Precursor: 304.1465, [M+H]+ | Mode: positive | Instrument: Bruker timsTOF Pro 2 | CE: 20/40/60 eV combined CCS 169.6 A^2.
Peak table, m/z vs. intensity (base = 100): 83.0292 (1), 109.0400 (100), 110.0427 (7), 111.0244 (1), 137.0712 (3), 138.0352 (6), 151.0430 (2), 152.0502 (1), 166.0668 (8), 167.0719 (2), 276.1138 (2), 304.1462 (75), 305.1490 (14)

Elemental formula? C16H18FN3O2. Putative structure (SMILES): CCn1nc(C)cc1C(=O)N1CC(C)Oc2cc(F)ccc21.
